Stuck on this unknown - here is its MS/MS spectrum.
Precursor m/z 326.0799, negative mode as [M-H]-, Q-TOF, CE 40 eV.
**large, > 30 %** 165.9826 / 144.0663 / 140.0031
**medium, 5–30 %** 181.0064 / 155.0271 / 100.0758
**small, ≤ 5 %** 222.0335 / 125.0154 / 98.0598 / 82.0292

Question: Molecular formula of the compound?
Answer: C15H18ClNO5
Question: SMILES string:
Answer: COc1ccc(Cl)cc1CC(=O)N1CCOC(CC(=O)O)C1
Question: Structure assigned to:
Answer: 2-{4-[2-(5-chloro-2-methoxyphenyl)acetyl]morpholin-2-yl}acetic acid
